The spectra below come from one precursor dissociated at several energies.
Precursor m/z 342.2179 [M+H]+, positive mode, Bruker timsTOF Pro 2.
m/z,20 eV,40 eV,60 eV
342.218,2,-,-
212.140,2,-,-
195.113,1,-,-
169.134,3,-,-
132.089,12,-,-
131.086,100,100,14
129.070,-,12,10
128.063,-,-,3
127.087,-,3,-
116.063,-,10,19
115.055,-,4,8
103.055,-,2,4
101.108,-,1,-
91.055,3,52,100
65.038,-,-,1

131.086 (C10H11+) dominates at low energy and 91.055 (C7H7+) at high energy.
fragments	131.086 C10H11+, 129.070 C10H9+, 116.063 C9H8+, 91.055 C7H7+
formula	C20H27N3O2
smiles	O=C(NC(c1ccccc1)C1CC1)N1CCCN(C(=O)C2CC2)CC1
